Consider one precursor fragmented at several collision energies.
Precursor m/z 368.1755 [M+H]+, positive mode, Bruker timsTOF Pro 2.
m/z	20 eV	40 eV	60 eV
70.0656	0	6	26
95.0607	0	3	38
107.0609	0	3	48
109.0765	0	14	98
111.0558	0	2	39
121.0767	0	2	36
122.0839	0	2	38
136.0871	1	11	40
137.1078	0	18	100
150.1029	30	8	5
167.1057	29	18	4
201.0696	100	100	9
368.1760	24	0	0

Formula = C16H25N5O3S
Smiles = CCc1nn(C)c(CC)c1S(=O)(=O)NC1CCOC1c1cnn(C)c1
Name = 3,5-diethyl-1-methyl-N-[(2R,3S)-2-(1-methyl-1H-pyrazol-4-yl)oxolan-3-yl]-1H-pyrazole-4-sulfonamide
